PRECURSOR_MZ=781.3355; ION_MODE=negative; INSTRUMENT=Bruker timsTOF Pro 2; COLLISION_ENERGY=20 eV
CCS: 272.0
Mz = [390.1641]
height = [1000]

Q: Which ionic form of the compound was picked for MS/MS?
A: [2M-H]-
Q: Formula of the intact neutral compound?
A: C20H23F2N3O3
